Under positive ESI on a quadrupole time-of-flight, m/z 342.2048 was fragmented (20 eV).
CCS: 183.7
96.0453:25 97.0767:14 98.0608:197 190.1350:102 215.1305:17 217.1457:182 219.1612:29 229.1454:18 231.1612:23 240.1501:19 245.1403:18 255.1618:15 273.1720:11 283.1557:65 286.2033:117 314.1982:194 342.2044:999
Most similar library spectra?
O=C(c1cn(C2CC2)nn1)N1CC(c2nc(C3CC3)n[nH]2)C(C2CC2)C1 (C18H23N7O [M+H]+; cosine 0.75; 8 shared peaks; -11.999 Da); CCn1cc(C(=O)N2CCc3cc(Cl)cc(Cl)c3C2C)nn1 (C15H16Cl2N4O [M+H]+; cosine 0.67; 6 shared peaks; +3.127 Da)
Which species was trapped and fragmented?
[M+H]+
What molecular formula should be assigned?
C17H23N7O
Proposed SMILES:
Cc1c(C(=O)N2CC(c3nc(C4CC4)n[nH]3)C(C3CC3)C2)nnn1C
